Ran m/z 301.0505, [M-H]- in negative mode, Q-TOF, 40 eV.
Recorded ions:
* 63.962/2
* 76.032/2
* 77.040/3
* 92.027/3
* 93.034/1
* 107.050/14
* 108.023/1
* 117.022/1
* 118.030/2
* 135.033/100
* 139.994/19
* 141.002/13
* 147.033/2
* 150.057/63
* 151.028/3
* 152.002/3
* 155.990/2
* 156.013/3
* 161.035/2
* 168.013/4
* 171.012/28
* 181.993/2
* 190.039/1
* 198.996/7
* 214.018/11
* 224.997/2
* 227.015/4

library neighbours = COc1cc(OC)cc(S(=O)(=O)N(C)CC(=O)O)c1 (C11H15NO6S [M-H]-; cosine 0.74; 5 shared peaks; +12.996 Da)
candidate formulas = C11H14N2O6S (+1.7 ppm), C13H11N4O3P (+3.0 ppm), C13H19O2PS2 (+4.5 ppm), C6H16Cl2N8S (-5.9 ppm); 69 CHNOPSFCl formulas within 10 ppm
formula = C11H14N2O6S
fragments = 171.012 C7H7O3S-; 150.057 C8H8NO2-; 139.994 C6H4O2S-; 135.033 C7H5NO2-; 107.050 C7H7O-
smiles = COC(=O)CNS(=O)(=O)c1ccc(OC)c(C(N)=O)c1
